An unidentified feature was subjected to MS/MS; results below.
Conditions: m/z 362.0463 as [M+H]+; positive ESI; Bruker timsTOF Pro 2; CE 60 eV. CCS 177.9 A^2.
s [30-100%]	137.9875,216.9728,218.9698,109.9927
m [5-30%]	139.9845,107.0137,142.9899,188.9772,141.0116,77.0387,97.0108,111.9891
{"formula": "C14H16ClNO6S", "smiles": "O=S(C)(=O)c1ccc(Cl)c(C(=O)N2CCOC(CC(=O)O)C2)c1"}
